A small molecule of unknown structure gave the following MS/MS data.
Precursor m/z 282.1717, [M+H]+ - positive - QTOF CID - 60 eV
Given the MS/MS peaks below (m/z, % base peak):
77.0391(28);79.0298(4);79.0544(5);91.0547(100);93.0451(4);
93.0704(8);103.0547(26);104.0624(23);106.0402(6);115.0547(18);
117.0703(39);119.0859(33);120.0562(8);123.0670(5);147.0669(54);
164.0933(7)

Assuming [M+H]+, subtracting the adduct gives 282.1717 - 1.0073 = 281.1644 Da for the neutral.
Exam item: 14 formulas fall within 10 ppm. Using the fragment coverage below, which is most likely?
C16H19N5 +1.3 ppm, 100%
C13H20FN5O -2.7 ppm, 100%
C15H24ClN3 -5.2 ppm, 77%
Coverage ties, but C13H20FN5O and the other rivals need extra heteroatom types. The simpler C16H19N5 is right (+1.3 ppm; RDBE 10).
Can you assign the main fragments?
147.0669 C7H7N4+, loss of C9H13N
119.0859 C9H11+, loss of C7H9N5
117.0703 C9H9+, loss of C7H11N5
104.0624 C8H8+, loss of C8H12N5
103.0547 C8H7+, loss of C8H13N5
91.0547 C7H7+, loss of C9H13N5; benzyl/tropylium
77.0391 C6H5+, loss of C10H15N5; phenyl
Substructure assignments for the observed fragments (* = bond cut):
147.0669 *c1nc(C)nc2c1cnn2C
119.0859 *C(C)c1ccccc1C
117.0703 *C(C)c1ccccc1C
91.0547 *c1ccccc1C
Assigned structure C(C)(Nc1nc(C)nc2c1cnn2C)c1ccccc1C; molecular formula C16H19N5.
